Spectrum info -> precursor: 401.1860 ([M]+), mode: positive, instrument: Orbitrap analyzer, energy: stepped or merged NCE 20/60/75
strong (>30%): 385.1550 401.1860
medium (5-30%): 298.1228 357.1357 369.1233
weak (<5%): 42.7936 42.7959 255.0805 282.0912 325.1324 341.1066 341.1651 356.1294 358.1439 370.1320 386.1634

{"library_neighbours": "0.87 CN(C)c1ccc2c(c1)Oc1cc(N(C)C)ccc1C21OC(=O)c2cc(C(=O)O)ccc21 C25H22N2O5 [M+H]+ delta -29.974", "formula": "C25H25N2O3+", "precursor_ion": "C25H25N2O3+", "fragments": "385.1550 C24H21N2O3+; 357.1357 C23H19NO3+; 298.1228 C21H16NO+", "groups": "ester, methoxy, aniline nitrogen, benzene ring", "smiles": "COC(=O)c1ccccc1-c1c2ccc(=[N+](C)C)cc-2oc2cc(N(C)C)ccc12", "name": "TMRM"}
